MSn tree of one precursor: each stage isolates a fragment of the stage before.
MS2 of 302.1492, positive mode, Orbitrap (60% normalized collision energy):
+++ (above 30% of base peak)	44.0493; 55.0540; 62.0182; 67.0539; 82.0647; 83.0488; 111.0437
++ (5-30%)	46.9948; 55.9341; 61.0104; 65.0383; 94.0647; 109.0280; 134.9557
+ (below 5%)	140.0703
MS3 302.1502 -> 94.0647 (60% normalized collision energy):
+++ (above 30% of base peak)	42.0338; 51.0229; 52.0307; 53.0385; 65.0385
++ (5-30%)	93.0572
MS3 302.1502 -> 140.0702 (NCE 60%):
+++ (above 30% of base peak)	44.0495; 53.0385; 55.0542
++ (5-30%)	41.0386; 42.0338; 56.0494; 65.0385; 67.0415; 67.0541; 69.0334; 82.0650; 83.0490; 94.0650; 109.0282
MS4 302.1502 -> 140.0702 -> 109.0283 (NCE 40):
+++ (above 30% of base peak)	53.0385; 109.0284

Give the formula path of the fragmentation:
C16H20N3O3+ -(C10H12N2O3)-> C6H8N+
{"adduct": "[M+H]+", "formula": "C16H19N3O3", "smiles": "c1(-c2noc(C34CNCC3COC4)n2)ccc(OCC)cc1"}
